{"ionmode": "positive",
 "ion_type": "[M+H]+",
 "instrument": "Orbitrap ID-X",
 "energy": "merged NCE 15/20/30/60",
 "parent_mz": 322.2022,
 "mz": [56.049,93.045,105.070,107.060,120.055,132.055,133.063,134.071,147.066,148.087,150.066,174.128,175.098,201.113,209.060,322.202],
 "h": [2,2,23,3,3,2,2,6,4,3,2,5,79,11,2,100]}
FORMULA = C19H23N5
GROUPS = tertiary amine, aniline nitrogen, benzene ring, piperazine, pyrazole
SMILES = Cc1cc2c(N3CCN(CCc4ccccc4)CC3)nccn2n1
